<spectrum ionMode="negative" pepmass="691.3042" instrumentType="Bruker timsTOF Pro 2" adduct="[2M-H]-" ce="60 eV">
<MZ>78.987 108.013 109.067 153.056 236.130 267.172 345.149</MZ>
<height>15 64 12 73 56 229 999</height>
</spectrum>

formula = C15H26N2O5S
fragments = 267.172 C14H23N2O3-, 236.130 C13H18NO3-, 153.056 C8H9O3-, 108.013 C2H6NO2S-
groups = carboxylic acid, amide, sulfonamide, piperidine
smiles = CN(C1CCN(C(=O)C2CCCC(C(=O)O)C2)CC1)S(C)(=O)=O
